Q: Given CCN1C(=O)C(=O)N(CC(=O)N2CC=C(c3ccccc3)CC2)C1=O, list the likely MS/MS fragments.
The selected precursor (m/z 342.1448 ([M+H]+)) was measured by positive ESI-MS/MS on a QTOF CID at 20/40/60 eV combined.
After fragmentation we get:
+++ (above 30% of base peak): [128.0625 [C10H8+], 143.0861 [C11H11+]]
++ (5-30%): [91.0543, 115.0546 [C9H7+], 127.0539 [C10H7+], 155.0457 [C6H7N2O3+]]
+ (below 5%): [141.0705 [C11H9+], 183.0405 [C7H7N2O4+]]
